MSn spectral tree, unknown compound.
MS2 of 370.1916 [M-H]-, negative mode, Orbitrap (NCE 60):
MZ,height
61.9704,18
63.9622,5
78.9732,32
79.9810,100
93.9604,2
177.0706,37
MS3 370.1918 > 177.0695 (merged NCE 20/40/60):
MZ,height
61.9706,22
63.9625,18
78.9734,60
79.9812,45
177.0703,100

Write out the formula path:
C16H28N5O3S- -(C10H15N3O)-> C6H13N2O2S-
Assigned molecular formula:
C16H29N5O3S
Tentative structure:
CCc1nn(C)c(CC)c1CNC(=O)N1CCC(CS(N)(=O)=O)CC1
